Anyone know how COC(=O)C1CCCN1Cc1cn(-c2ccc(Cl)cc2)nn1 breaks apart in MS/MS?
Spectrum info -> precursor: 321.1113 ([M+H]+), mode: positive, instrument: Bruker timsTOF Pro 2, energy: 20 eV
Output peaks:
> 164.0270 1000
> 293.1056 932
> 261.0857 789
> 321.1118 538 (C15H18ClN4O2+)
> 233.0847 492
> 130.0869 460 (C6H12NO2+)
> 142.0871 433 (C7H12NO2+)
Ion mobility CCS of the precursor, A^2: 177.4
